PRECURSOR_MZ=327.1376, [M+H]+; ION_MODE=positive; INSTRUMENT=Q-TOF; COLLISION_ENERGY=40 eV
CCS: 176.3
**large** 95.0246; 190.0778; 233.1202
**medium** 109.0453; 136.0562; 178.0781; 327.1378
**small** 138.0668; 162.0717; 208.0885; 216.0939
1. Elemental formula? C16H15FN6O
2. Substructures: amide, benzene ring, pyrazole, aryl fluoride
3. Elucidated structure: O=C(c1cc[nH]n1)N1CCn2c(Cc3ccccc3F)nnc2C1
